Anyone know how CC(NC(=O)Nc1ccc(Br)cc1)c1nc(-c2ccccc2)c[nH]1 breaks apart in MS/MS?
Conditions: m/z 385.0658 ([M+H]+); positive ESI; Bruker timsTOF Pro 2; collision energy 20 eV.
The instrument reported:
# m/z;relative abundance [%];assignment
385.066;11;C18H18BrN4O+
214.098;8;C12H12N3O+
188.119;30;C11H14N3+
171.092;100;C11H11N2+
Ion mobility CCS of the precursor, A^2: 190.4
